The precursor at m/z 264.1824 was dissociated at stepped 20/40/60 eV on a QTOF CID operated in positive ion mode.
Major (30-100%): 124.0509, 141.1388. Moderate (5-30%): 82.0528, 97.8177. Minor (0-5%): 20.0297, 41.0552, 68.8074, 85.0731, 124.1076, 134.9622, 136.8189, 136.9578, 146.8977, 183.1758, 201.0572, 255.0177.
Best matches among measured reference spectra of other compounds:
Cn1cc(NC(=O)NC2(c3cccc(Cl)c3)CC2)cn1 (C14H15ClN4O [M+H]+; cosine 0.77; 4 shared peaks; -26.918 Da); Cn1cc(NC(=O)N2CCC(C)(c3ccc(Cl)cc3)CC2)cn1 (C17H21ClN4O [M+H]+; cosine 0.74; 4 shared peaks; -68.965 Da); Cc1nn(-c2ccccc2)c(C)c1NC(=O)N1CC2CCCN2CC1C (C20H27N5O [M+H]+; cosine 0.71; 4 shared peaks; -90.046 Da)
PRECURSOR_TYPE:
[M+H]+
Possible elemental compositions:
C13H21N5O (+2.0 ppm), C13H29NS2 (+3.7 ppm), C11H26N3O2P (-4.3 ppm); 6 CHNOPSFCl formulas within 10 ppm
Elemental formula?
C13H21N5O
Product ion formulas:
141.1388 C8H17N2+; 124.0509 C5H6N3O+; 82.0528 C4H6N2+
Report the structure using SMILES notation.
C1CC1CN1CCN(C(=O)Nc2ccn(C)n2)CC1
